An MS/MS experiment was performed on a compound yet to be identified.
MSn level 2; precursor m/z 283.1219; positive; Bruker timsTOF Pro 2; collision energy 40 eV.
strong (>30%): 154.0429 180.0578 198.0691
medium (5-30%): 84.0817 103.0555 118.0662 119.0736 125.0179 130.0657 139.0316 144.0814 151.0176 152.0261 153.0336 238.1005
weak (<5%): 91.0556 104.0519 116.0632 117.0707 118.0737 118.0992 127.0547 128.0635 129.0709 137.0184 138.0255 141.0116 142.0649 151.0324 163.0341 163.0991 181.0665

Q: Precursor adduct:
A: [M+H]+
Q: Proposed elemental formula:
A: C14H19ClN2O2
Q: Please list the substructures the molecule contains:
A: amide; primary amine; benzene ring; morpholine; aryl chloride
Q: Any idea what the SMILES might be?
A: c1(Cl)ccccc1C1CN(C(=O)C(C)(C)N)CCO1
